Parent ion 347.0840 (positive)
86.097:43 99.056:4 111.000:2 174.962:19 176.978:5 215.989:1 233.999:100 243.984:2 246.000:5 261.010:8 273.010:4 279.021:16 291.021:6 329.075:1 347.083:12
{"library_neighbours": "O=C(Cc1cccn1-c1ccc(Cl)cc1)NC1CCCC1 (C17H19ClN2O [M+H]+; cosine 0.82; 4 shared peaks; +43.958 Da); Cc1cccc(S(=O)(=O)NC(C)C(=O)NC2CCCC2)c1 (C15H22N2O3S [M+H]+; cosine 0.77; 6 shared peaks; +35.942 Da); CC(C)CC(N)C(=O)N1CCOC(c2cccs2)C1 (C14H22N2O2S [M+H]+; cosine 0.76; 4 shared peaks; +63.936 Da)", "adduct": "[M+H]+", "neutral_mass": "346.0754", "formula": "C14H19ClN2O4S", "smiles": "CC1(C)CC1NC(=O)C(CO)NS(=O)(=O)c1ccc(Cl)cc1", "instrument": "Bruker timsTOF Pro 2", "collision_energy": "20 eV", "ccs": "180.7"}
